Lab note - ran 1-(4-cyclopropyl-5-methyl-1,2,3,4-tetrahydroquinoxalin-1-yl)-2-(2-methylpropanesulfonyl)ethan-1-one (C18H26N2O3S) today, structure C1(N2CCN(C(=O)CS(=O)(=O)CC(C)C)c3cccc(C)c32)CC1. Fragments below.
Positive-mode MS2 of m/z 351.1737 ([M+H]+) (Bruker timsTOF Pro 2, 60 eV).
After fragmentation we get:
132.0742 ... 0.26 / 145.0776 ... 0.45 = C9H9N2+ /
146.0852 ... 0.29 = C9H10N2+ / 147.0919 ... 0.50 = C9H11N2+ /
159.0924 ... 0.67 = C10H11N2+ / 173.1076 ... 1.00 = C11H13N2+ /
174.0912 ... 0.27 = C11H12NO+ / 187.1232 ... 0.44 = C12H15N2+
Ion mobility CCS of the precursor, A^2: 178.9
